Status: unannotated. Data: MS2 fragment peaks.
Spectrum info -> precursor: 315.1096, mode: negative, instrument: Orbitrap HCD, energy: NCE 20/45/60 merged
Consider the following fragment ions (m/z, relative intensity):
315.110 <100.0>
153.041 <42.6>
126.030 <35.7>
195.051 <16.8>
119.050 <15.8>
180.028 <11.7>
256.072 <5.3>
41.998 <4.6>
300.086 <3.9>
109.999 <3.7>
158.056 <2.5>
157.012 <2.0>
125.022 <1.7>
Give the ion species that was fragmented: [M-H]-. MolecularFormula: C15H16N4O4. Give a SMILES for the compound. COc1nc(CNC(=O)c2ccc(C(C)=O)cc2)nc(OC)n1.
